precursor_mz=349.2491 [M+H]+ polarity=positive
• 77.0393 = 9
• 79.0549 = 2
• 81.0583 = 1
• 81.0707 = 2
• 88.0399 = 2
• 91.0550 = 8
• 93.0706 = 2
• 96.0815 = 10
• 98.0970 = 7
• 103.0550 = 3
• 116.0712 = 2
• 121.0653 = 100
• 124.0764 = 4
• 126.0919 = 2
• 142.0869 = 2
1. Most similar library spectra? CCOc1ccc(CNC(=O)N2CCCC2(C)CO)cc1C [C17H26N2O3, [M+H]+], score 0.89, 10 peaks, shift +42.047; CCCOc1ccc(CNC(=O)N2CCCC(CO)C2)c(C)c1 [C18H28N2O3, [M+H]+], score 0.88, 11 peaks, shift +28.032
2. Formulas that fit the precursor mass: C20H32N2O3 (+1.5 ppm), C14H33N6O2P (+4.5 ppm), C13H29FN8O2 (+6.0 ppm), C17H36N2O3S (-8.2 ppm); 16 CHNOPSFCl formulas within 10 ppm
3. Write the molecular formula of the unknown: C20H32N2O3
4. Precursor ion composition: C20H33N2O3+
5. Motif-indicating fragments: 91.0550 = benzyl/tropylium; 77.0393 = phenyl
6. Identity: 3-(ethoxymethyl)-N-[(2-methyl-4-propoxyphenyl)methyl]piperidine-1-carboxamide
7. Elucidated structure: CCCOc1ccc(CNC(=O)N2CCCC(COCC)C2)c(C)c1
8. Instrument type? Bruker timsTOF Pro 2
9. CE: 60 eV
10. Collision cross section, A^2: 189.7
